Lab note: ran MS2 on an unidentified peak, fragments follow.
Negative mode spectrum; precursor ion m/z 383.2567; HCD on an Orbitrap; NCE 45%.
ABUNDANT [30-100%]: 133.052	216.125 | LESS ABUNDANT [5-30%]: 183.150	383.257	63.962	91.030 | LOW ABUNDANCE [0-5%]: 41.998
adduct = [M-H]-
neutral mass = 384.2638
precursor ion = C21H31N6O-
diagnostic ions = 41.998 = cyanate
formula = C21H32N6O
rdbe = 9
smiles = CC(C)CN1CCCC(C(=O)NCC(Nc2ncnn3cccc23)C2CC2)C1
